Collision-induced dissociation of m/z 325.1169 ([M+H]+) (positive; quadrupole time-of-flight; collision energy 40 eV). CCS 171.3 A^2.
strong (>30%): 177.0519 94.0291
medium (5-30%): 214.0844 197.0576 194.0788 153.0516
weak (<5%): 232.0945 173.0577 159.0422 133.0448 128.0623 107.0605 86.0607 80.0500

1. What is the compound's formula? C16H15F3N2O2
2. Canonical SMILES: C(F)(F)(F)c1ccc(C2CC(O)CN2C(=O)c2ccc[nH]2)cc1
